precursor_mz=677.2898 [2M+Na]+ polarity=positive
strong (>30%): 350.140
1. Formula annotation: C16H25NO4S
2. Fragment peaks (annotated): 350.140 C16H25NNaO4S+
3. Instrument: Bruker timsTOF Pro 2
4. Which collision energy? 40 eV
5. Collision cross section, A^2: 273.1
